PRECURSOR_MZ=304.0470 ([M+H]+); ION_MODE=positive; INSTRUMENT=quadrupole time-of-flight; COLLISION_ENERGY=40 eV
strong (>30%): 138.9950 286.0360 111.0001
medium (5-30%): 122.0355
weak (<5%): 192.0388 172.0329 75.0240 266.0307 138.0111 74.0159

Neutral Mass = 303.0386
Fragments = 286.0360 C12H8ClF3N3+; 138.9950 C7H4ClO+; 122.0355 C5H4N3O+; 111.0001 C6H4Cl+
Formula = C12H9ClF3N3O
Rdbe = 8
Smiles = O=C(Nc1ccn(CC(F)(F)F)n1)c1ccc(Cl)cc1
Name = 4-chloro-N-[1-(2,2,2-trifluoroethyl)-1H-pyrazol-3-yl]benzamide
